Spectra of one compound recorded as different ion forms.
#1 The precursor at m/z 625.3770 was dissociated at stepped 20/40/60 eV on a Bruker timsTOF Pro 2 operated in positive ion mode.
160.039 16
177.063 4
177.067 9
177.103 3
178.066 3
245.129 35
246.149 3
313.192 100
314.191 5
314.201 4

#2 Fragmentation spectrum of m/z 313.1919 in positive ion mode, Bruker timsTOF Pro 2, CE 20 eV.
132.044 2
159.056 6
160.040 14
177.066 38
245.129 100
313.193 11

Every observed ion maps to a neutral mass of 312.1849 from 625.3770 as [2M+H]+; 312.1846 from 313.1919 as [M+H]+.
State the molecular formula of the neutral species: C19H24N2O2. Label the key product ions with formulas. from the [M+H]+ precursor, 245.129 C14H17N2O2+; 177.066 C9H9N2O2+; 160.040 C9H6NO2+; 159.056 C9H7N2O+. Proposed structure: O=C(Cc1noc2ccccc12)N(C1CCCC1)C1CCCC1.
